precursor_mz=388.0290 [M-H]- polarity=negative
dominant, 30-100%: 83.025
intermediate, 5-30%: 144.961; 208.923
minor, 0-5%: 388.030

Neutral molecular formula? C15H17Cl2N3O3S. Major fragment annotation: 208.923 C6H3Cl2O2S-, 144.961 C6H3Cl2-, 83.025 C3H3N2O-. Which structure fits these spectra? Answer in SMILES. Cc1nc(C2(NS(=O)(=O)c3cc(Cl)cc(Cl)c3)CCCCC2)no1. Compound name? 3,5-dichloro-N-[1-(5-methyl-1,2,4-oxadiazol-3-yl)cyclohexyl]benzene-1-sulfonamide. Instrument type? Bruker timsTOF Pro 2. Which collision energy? stepped 20/40/60 eV. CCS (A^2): 179.2.
